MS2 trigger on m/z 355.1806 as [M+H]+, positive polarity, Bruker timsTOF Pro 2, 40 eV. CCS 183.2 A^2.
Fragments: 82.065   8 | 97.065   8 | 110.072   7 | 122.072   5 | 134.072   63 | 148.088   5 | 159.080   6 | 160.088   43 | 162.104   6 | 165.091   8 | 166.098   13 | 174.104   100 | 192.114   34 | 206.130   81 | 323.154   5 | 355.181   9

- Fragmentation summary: 206.130 C11H16N3O+; 174.104 C10H12N3+; 134.072 C7H8N3+
- State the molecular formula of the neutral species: C16H26N4O3S
- Sum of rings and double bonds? 6
- Key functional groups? methoxy; aniline nitrogen; sulfonamide; pyrrolidine; pyrimidine
- Proposed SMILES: N1(c2cc(C)ncn2)CC(OC)CC1CNS(=O)(=O)CC1CCC1
